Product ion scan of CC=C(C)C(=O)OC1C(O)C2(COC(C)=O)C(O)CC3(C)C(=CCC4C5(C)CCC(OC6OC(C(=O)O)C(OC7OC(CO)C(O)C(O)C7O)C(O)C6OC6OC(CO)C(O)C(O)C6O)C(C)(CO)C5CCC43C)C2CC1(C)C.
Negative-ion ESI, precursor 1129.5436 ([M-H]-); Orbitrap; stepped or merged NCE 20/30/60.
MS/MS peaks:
mass 179.055 | abundance 17
mass 161.045 | abundance 13
mass 139.003 | abundance 60
mass 119.034 | abundance 46
mass 113.024 | abundance 48
mass 101.024 | abundance 67
mass 99.045 | abundance 42
mass 95.013 | abundance 24
mass 89.024 | abundance 81
mass 85.029 | abundance 100
mass 71.013 | abundance 60
mass 59.013 | abundance 43
